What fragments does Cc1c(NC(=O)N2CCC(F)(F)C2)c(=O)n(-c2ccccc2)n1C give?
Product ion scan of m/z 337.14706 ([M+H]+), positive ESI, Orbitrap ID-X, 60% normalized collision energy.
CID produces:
- +++ (> 30 %): 56.04918 [C3H6N+]
- ++ (5–30 %): 83.05997 [C4H7N2+], 86.03962 [C4H5FN+], 104.04909, 111.05492 [C5H7N2O+], 114.03459 [C5H5FNO+], 132.04407, 134.04083 [C5H6F2NO+]
